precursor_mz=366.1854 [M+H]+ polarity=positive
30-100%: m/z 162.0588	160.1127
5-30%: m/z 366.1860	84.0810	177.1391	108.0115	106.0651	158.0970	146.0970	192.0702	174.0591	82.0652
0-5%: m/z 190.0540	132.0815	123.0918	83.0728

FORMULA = C18H27N3O3S
SMILES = CS(=O)(=O)N1CCC(C(=O)NCC2CCN(c3ccccc3)C2)CC1
NAME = 1-methanesulfonyl-N-[(1-phenylpyrrolidin-3-yl)methyl]piperidine-4-carboxamide
INSTRUMENT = Bruker timsTOF Pro 2
COLLISION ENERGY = 40 eV
CCS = 179.4
